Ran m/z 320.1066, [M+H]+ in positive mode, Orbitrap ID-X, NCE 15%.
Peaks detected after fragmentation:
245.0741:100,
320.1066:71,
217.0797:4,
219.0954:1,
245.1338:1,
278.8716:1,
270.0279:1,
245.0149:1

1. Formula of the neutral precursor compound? C15H17N3O3S
2. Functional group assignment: carboxylic acid, amide, nitrile, thioether, pyridine
3. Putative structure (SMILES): N#Cc1cc2c(nc1SCC(=O)NCC(=O)O)CCCCC2
4. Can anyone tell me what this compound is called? ({[(3-cyano-6,7,8,9-tetrahydro-5H-cyclohepta[b]pyridin-2-yl)sulfanyl]acetyl}amino)acetic acid
